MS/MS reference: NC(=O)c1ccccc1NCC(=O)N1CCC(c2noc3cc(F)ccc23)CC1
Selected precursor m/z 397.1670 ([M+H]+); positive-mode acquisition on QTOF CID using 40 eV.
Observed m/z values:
high (30-100%):
134.0605 / 132.0450
mid (5-30%):
352.1463 / 233.1088 / 221.1090 / 219.0933
low (0-5%):
204.0822 / 190.0667 / 116.0502 / 106.0658 / 105.0340 / 104.0501 / 77.0393
CCS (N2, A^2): 195.6
